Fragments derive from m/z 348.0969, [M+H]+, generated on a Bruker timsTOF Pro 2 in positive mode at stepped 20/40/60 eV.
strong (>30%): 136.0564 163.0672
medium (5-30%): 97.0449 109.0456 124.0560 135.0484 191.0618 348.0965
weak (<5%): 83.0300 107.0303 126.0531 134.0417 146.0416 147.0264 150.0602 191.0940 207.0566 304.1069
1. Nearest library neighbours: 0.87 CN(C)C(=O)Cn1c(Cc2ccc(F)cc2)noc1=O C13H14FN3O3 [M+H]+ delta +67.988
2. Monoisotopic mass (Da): 347.0893
3. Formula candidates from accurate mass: C13H14N7O3P (+0.1 ppm), C14H13F4N3O3 (+0.9 ppm), C12H23Cl2NO6 (-1.8 ppm), C11H23ClFN3O2S2 (-2.3 ppm); 88 CHNOPSFCl formulas within 10 ppm
4. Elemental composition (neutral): C14H13F4N3O3
5. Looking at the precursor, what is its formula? C14H14F4N3O3+
6. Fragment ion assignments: 191.0618 C10H8FN2O+; 136.0564 C5H8F2NO+; 97.0449 C6H6F+
7. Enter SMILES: c1(=O)onc(Cc2ccc(F)cc2)n1CC(=O)N(C)CC(F)(F)F
